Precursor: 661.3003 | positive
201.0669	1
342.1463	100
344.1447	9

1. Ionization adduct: [2M+Na]+
2. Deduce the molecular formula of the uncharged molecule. C13H25N3O4S
3. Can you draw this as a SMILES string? CC1(C)OCCC1NC(=O)N1CCCN(S(C)(=O)=O)CC1
4. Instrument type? Bruker timsTOF Pro 2
5. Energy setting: stepped 20/40/60 eV
6. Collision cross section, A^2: 239.6
